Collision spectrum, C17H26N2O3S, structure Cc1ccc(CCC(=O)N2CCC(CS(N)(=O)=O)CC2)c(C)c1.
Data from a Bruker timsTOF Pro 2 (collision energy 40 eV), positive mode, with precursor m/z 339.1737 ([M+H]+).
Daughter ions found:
- {91.0542, 5}
- {98.0965, 28}
- {119.0859, 100}
- {133.1016, 10}
- {161.0967, 2}
- {162.0588, 11}
- {179.0855, 40}
- {233.0969, 2}
